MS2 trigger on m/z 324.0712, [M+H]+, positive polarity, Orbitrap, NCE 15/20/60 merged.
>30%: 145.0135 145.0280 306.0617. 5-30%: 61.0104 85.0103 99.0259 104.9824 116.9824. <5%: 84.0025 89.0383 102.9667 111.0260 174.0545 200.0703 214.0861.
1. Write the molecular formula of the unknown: C15H17NO3S2
2. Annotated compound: N-[(6-Hydroxy-1,4-dithiepan-6-yl)methyl]-1-benzofuran-2-carboxamide
3. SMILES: C1SCCSCC1(O)CNC(=O)c1cc2ccccc2o1
